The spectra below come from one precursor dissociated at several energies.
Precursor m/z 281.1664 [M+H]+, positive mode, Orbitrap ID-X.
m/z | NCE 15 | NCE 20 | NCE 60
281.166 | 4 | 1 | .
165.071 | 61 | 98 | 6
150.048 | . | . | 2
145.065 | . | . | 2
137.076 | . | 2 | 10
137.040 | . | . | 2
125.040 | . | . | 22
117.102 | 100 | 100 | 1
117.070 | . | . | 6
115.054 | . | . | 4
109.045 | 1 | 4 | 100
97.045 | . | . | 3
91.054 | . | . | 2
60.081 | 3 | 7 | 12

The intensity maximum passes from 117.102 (C5H13N2O+) at low energy to 109.045 (C7H6F+) at high energy.
Q: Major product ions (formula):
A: 165.071 C10H10FO+; 125.040 C7H6FO+; 117.102 C5H13N2O+; 109.045 C7H6F+; 60.081 C3H10N+
Q: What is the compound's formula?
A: C15H21FN2O2
Q: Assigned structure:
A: CC(C)NC(=O)CNC1CCCOc2ccc(F)cc21
